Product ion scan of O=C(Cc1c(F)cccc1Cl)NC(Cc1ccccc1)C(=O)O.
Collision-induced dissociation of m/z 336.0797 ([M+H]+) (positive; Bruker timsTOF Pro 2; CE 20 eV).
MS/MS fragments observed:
- BIG PEAKS (>30%): 120.082, 166.087, 290.075
- MID-SIZE PEAKS (5-30%): 143.007
- SMALL PEAKS (<5%): 149.062, 336.081
